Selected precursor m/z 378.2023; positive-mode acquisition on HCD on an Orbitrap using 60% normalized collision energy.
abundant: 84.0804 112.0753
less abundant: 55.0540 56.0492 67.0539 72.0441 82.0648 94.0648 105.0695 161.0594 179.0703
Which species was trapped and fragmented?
[M+H]+
Which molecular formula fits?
C19H27N3O5
Output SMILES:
COc1cc(C(=O)O)ccc1CCNC(=O)C1CCN(C(=O)N(C)C)CC1
